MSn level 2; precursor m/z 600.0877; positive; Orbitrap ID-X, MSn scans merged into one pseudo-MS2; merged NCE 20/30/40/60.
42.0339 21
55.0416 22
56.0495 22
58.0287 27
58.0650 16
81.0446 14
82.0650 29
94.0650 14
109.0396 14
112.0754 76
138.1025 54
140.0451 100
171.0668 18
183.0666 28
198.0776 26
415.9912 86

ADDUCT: [M]+
FORMULA: C24H24BrClN9O3+
FRAGMENTS: 415.9912 C17H12BrClN5O+, 140.0451 C5H6N3O2+, 138.1025 C7H12N3+, 112.0754 C6H10NO+, 82.0650 C5H8N+
SMILES: Cn1cnc([N+](=O)[O-])c1C[N+](C)(C)CC=CC(=O)Nc1cc2c(Nc3ccc(Cl)c(Br)c3)ncnc2cn1
NAME: Tarloxotinib
